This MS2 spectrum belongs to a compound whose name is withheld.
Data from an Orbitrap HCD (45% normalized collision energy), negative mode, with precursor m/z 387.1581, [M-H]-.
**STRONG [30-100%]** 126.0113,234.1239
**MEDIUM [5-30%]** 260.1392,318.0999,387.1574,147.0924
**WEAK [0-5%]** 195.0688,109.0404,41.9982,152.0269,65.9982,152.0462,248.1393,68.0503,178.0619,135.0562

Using [M-H]-, the arithmetic 387.1581 + 1.0073 gives 388.1654 Da for M.
Accurate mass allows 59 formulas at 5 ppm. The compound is C20H25ClN4O2 (-3.2 ppm, 10 rings plus double bonds).
Reading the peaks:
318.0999 C16H17ClN3O2-, loss of C4H7N
260.1392 C14H18N3O2-, loss of C6H6ClN
234.1239 C12H16N3O2-, loss of C8H8ClN
147.0924 C9H11N2-, loss of C11H13ClN2O2
126.0113 C6H5ClN-, loss of C14H19N3O2
Suggested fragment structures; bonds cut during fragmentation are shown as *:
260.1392 *CCN(CC*)c1cc(=O)n(C2CCCCC2)c(=O)[nH]1
126.0113 *N(*)c1cccc(Cl)c1
Compound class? Organoheterocyclic compounds > Diazinanes > Piperazines
The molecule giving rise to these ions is O=c1cc(N2CCN(c3cccc(Cl)c3)CC2)[nH]c(=O)n1C1CCCCC1 (C20H25ClN4O2).
